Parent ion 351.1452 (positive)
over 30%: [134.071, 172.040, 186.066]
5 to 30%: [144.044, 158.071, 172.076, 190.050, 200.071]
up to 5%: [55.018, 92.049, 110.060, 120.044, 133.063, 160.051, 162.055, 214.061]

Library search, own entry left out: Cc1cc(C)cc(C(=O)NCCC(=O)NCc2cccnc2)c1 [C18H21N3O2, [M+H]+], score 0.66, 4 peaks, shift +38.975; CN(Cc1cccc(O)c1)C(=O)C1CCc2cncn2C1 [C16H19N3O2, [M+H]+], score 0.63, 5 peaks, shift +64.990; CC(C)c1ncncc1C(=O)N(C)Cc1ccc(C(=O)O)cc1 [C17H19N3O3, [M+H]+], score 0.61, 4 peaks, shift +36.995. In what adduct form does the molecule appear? [M+H]+. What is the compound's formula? C19H18N4O3. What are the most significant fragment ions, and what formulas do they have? 186.066 C10H8N3O+; 172.040 C10H6NO2+; 134.071 C7H8N3+. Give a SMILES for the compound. CCOc1ccccc1NC(=O)C1CC(=O)n2c(nc3ccccc32)N1. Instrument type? Orbitrap ID-X. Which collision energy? NCE 60%.
